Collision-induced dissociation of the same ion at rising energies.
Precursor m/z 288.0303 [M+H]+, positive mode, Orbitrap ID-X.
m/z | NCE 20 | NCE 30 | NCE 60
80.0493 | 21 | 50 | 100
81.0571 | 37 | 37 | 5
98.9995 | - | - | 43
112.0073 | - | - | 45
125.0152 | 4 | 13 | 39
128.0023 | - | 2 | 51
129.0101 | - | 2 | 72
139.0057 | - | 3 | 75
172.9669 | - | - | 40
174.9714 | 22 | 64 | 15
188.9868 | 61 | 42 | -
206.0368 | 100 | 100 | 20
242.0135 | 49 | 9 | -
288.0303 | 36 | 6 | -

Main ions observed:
188.9868 C8H7Cl2O+, 174.9714 C7H5Cl2O+, 129.0101 C6H6ClO+, 125.0152 C7H6Cl+, 112.0073 C6H5Cl+, 98.9995 C5H4Cl+
Which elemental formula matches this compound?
C11H11Cl2N3O2
What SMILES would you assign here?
n1nn(CCOc2c(Cl)cccc2Cl)cc1CO
